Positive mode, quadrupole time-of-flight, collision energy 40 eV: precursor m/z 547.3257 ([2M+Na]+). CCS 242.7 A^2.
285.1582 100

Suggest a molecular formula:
C15H22N2O2
